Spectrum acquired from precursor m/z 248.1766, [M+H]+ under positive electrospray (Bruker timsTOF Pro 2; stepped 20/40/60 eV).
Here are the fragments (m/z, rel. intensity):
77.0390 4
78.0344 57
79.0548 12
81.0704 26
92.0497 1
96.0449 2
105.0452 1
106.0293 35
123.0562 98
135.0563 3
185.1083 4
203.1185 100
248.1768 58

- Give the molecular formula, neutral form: C14H21N3O
- Molecular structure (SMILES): CN(C)C1(CNC(=O)c2ccccn2)CCCC1
